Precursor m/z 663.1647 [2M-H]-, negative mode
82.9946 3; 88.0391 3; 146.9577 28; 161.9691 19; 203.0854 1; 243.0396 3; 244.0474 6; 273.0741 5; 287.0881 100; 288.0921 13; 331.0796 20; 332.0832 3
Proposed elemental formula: C13H20N2O4S2
Parent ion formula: C26H39N4O8S4-
Which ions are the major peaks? 244.0474 C10H14NO2S2-, 161.9691 C4H4NO2S2-, 146.9577 C4H3O2S2-
What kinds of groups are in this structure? carboxylic acid; tertiary amine; sulfonamide; thiophene
SMILES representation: C1CC(N(C)CC(=O)O)CCN(S(=O)(=O)c2cccs2)C1
Instrument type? Bruker timsTOF Pro 2
Collision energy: 60 eV
CCS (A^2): 249.9
